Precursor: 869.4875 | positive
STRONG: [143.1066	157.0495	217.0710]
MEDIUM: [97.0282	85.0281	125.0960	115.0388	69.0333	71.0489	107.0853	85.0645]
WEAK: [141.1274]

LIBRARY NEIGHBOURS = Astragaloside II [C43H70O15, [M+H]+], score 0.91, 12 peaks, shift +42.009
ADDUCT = [M+H]+
FORMULA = C45H72O16
CLASS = Steroidal glycosides
SMILES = CC(=O)OC1C(O)COC(OC2CCC34CC35CCC3(C)C(C6(C)CCC(C(C)(C)O)O6)C(O)CC3(C)C5CC(OC3OC(CO)C(O)C(O)C3O)C4C2(C)C)C1OC(C)=O
NAME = Astragaloside I
MAIN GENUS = Astragalus
INSTRUMENT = Orbitrap ID-X
COLLISION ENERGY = merged NCE 15/20/60
